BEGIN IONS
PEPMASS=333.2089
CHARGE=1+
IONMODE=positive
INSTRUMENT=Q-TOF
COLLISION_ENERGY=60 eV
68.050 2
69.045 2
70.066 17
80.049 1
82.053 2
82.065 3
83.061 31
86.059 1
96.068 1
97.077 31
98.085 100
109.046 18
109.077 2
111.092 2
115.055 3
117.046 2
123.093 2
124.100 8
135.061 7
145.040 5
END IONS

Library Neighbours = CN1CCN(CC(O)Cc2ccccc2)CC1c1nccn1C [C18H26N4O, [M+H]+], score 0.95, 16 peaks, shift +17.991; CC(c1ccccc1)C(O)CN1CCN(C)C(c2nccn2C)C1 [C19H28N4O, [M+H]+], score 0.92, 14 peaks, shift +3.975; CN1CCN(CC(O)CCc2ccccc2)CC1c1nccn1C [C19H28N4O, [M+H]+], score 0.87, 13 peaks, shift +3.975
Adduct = [M+H]+
Formula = C18H25FN4O
Precursor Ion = C18H26FN4O+
Diagnostic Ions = 109.046 = fluorobenzyl
Smiles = CN1CCN(CC(O)Cc2ccc(F)cc2)CC1c1nccn1C
Name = 1-(4-fluorophenyl)-3-[4-methyl-3-(1-methyl-1H-imidazol-2-yl)piperazin-1-yl]propan-2-ol
